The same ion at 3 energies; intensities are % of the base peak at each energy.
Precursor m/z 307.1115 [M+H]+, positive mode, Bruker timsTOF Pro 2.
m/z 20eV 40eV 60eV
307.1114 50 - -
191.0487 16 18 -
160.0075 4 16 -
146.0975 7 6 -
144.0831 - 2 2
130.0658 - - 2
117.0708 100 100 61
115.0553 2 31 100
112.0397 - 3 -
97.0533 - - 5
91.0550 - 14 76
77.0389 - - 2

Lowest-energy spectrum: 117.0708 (C9H9+) on top. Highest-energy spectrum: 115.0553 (C9H7+) on top.
Assigned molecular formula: C15H18N2O3S. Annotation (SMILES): Cc1noc(C)c1S(=O)(=O)N(C)C1Cc2ccccc2C1.
